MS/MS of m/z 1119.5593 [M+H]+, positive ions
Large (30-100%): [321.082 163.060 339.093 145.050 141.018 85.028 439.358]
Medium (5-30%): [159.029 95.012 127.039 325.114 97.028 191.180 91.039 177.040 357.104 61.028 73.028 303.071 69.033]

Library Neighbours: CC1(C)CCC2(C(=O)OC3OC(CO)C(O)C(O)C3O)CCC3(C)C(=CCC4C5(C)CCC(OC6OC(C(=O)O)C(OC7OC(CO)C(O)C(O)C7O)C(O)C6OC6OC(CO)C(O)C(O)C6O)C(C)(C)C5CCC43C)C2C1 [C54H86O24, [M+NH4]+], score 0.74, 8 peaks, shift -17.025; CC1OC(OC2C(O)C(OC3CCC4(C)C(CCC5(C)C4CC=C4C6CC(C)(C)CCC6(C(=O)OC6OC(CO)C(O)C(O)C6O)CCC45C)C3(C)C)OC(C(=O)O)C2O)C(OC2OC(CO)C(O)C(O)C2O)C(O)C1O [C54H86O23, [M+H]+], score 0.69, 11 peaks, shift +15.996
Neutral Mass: 1118.5509
Formula: C54H86O24
Precursor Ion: C54H87O24+
Smiles: C12(C)CCC3(C(=O)OC4OC(CO)C(O)C(O)C4O)CCC(C)(C)CC3C1=CCC1C3(C)CCC(OC4OC(C(=O)O)C(OC5OC(CO)C(O)C(O)C5O)C(OC5OC(CO)C(O)C(O)C5O)C4O)C(C)(C)C3CCC12C
Instrument: Orbitrap ID-X
Collision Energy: stepped or merged NCE 15/20/60
